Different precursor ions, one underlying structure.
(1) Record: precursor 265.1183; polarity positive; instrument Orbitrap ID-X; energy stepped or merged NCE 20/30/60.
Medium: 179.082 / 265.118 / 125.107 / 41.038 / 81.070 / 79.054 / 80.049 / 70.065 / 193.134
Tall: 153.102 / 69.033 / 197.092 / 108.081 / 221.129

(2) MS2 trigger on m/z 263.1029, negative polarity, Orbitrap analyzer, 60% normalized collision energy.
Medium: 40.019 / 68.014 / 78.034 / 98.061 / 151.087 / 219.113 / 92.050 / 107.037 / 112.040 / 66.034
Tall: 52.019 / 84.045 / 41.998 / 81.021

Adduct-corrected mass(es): 264.1110 from 265.1183 as [M+H]+; 264.1102 from 263.1029 as [M-H]-.
formula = C13H16N2O4
fragments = from the [M-H]- precursor, 84.045 C4H6NO-; 81.021 C4H3NO-; 52.019 C3H2N-; 41.998 CNO-; 40.019 C2H2N-
smiles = O=C(O)c1ncoc1C1CCCN(C(=O)C2CC2)C1
